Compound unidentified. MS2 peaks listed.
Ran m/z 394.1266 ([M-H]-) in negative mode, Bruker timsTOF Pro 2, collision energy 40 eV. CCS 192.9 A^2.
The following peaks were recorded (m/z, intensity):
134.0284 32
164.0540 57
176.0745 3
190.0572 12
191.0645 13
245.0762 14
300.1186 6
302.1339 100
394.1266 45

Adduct [M-H]- -> M = 394.1266 + 1.0073 = 395.1339 Da
formula_candidates=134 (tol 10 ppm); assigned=C18H25N3O3S2; error=+0.4 ppm; rdbe=8
Fragment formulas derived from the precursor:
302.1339 C16H20N3OS-, loss of C2H4O2S
300.1186 C16H18N3OS-, loss of C2H6O2S
245.0762 C13H13N2OS-, loss of C5H11NO2S
191.0645 C10H11N2S-, loss of C8H13NO3S
190.0572 C10H10N2S-, loss of C8H14NO3S
164.0540 C9H10NS-, loss of C9H14N2O3S
134.0284 C4H8NO2S-, loss of C14H16N2OS
Cleavage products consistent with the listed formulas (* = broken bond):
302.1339 *N1CCCC(C(=O)Nc2sc3c(c2C#N)CCCCC3)C1
300.1186 *N1CCCC(C(=O)Nc2sc3c(c2C#N)CCCCC3)C1
191.0645 *Nc1sc2c(c1C#N)CCCCC2
190.0572 *Nc1sc2c(c1C#N)CCCCC2
It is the C18H25N3O3S2 compound drawn as C1CCCCc2c1sc(NC(=O)C1CCCN(S(=O)(=O)CC)C1)c2C#N.
